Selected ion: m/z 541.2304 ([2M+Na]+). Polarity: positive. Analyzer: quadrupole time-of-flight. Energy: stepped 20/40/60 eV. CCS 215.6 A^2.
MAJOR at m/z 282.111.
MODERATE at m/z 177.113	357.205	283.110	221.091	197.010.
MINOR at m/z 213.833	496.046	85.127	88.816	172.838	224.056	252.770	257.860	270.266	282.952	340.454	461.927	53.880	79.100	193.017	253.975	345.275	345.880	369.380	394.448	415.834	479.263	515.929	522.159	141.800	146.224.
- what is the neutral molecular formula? C15H17NO3
- Sum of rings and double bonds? 8
- Substructures: amide; phenol; benzene ring; furan
- Any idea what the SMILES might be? Cc1cc(CCNC(=O)c2ccco2)cc(C)c1O
